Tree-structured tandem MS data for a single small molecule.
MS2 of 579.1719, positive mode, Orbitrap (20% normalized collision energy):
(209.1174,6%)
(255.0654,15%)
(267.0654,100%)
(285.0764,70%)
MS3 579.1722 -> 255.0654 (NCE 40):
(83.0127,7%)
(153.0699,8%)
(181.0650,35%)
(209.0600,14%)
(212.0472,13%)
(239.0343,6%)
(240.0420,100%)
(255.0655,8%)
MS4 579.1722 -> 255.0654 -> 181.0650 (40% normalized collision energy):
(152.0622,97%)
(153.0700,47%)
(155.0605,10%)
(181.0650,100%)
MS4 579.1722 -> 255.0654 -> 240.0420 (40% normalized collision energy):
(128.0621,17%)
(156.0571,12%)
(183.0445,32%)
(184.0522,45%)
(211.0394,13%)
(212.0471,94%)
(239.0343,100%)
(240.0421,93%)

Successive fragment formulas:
C27H31O14+ -(C12H20O10)-> C15H11O4+ -(CH3)-> C14H8O4+
Question: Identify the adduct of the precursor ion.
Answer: [M+H]+
Question: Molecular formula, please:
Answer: C27H30O14
Question: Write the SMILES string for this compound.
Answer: C1(O)COC(OCC2OC(Oc3cc4c(c(OC)c3CO)C(=O)c3ccccc3C4=O)C(O)C(O)C2O)C(O)C1O
Question: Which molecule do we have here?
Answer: damnacanthol-3-O-beta-primeveroside
Question: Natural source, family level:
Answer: Rubiaceae
